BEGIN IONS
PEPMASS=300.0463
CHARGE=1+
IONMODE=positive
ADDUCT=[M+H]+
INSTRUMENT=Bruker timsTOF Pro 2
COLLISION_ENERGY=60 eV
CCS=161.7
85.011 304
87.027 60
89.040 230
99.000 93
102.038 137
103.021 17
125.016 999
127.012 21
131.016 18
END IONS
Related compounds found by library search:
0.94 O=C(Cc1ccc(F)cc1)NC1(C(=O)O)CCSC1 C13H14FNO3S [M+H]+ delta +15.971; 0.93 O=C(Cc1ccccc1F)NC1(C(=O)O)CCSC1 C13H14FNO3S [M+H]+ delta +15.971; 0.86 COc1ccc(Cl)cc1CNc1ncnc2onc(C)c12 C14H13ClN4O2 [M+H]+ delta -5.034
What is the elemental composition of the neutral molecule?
C13H14ClNO3S
Which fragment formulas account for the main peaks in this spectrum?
125.016 C7H6Cl+, 102.038 C4H8NS+, 89.040 C7H5+, 87.027 C4H7S+, 85.011 C4H5S+
Proposed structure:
O=C(Cc1cccc(Cl)c1)NC1(C(=O)O)CCSC1
Name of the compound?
3-[2-(3-chlorophenyl)acetamido]thiolane-3-carboxylic acid
